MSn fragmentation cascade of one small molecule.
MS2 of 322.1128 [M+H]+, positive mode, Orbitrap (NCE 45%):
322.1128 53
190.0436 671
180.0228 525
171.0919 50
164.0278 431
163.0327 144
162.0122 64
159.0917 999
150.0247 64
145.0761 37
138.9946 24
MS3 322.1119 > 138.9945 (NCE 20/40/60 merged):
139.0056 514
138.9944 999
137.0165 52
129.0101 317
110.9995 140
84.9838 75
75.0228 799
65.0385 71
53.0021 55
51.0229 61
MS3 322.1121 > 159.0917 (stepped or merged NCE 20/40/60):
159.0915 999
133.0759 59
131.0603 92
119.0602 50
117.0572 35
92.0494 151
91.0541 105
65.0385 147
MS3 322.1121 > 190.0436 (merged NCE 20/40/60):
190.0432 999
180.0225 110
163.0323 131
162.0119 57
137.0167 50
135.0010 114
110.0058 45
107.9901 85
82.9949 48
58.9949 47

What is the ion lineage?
C17H16N5S+ -(C7H5N3S)-> C10H11N2+
C17H16N5S+ -(C8H8N2)-> C9H8N3S+
- Molecular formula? C17H15N5S
- Tentative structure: Cc1nc2ccccc2n1C1CN(c2nc3cnccc3s2)C1
